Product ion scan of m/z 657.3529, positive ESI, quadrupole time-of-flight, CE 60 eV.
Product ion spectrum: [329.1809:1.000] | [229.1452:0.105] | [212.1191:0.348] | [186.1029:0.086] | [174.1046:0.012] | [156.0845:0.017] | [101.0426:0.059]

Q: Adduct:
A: [2M+H]+
Q: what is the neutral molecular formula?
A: C18H24N4S
Q: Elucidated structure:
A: c1ccc(Cc2nnc3n2CC(NC2CCSCC2)CC3)cc1
